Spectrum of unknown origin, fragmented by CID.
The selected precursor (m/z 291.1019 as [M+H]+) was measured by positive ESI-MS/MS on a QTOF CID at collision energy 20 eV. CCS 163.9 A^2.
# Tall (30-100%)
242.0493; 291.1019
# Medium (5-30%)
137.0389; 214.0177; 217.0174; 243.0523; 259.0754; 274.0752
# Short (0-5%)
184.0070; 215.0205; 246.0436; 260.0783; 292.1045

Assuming [M+H]+, subtracting the adduct gives 291.1019 - 1.0073 = 290.0946 Da for the neutral.
We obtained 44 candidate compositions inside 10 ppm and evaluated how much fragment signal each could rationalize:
C10H16FN4O3P +0.8 ppm, 60%
C9H12F2N6O3 +2.5 ppm, 25%
C11H18N2O5S +3.4 ppm, 87%
C14H15ClN4O +4.1 ppm, 25%
C9H20F2N2O2S2 +4.1 ppm, 34%
Scoring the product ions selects C11H18N2O5S (mass error +3.4 ppm, RDBE 4).
MS2 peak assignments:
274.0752 C11H16NO5S+, loss of ammonia (H3N)
259.0754 C10H15N2O4S+, loss of methanol (CH4O)
246.0436 C9H12NO5S+, loss of C2H7N
242.0493 C10H12NO4S+, loss of CH7NO
217.0174 C8H9O5S+, loss of C3H10N2
214.0177 C8H8NO4S+, loss of C3H11NO
Taken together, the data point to COC(=O)c1c(C)oc(C)c1S(=O)(=O)NCCCN (C11H18N2O5S).
